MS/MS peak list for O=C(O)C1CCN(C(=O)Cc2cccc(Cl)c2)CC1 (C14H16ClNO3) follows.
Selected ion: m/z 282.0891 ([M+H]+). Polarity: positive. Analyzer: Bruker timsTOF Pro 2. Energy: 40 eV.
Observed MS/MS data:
# Abundant (above 30% of base peak)
125.0157 [C7H6Cl+], 112.0759 [C6H10NO+], 84.0807 [C5H10N+]
# Less abundant (5-30%)
130.0866 [C6H12NO2+], 94.0653 [C6H8N+]
# Low abundance (below 5%)
89.0388 [C7H5+]
Ion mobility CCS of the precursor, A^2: 164.0
